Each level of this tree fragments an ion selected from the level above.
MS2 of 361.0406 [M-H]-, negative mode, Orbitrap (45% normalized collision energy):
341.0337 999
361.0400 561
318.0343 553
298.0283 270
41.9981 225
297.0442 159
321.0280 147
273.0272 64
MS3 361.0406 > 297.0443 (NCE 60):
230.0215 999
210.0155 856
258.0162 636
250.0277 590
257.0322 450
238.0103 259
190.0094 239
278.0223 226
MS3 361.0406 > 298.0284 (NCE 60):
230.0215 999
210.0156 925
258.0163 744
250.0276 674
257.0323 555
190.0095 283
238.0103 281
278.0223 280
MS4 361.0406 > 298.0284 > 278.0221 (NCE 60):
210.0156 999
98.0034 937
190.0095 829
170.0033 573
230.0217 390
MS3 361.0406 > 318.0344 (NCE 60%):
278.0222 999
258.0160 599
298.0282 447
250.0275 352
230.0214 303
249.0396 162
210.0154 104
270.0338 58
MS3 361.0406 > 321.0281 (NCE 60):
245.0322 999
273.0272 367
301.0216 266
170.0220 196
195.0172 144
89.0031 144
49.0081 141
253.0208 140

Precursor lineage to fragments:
C15H7F6N2O2- -(CHFO2)-> C14H6F5N2-
C15H7F6N2O2- -(CHNO)-> C14H6F6NO-
C15H7F6N2O2- -(F2H2)-> C15H5F4N2O2-
1. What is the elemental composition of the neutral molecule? C15H8F6N2O2
2. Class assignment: Benzimidazoles / Phenylbenzimidazoles
3. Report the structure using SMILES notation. O=c1[nH]c2cc(C(F)(F)F)ccc2n1-c1cc(C(F)(F)F)ccc1O
